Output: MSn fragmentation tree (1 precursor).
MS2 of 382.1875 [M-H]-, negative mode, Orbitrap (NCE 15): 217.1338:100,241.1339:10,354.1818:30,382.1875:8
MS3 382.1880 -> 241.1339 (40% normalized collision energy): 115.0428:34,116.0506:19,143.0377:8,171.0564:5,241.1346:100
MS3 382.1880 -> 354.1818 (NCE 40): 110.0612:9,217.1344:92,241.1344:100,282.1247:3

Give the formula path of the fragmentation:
C20H24N5O3- -(N2)-> C20H24N3O3-
Question: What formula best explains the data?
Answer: C20H25N5O3
Question: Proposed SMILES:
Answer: O=C(Nc1ccc(C(=O)N2CCCCCC2)cc1)c1cn(C2CCOC2)nn1
